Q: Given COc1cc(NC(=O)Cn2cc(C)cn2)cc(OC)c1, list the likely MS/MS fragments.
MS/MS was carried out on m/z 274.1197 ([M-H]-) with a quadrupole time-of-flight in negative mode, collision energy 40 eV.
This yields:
mass	abundance
81.046	0.07
121.016	0.07
121.040	0.06
122.024	0.08
137.048	0.40
149.012	1.00
152.070	0.09
164.035	0.90
Ion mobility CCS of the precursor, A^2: 171.4
